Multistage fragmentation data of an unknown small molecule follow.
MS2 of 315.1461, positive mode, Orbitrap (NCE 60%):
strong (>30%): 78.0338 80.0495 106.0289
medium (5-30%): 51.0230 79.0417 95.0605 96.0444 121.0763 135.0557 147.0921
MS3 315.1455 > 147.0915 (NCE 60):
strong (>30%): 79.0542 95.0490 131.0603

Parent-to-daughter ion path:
C16H19N4O3+ -(C7H8N2O3)-> C9H11N2+
{"adduct": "[M+H]+", "formula": "C16H18N4O3", "smiles": "Cn1cc(C2CC(C(=O)O)CN(C(=O)c3ccncc3)C2)cn1"}
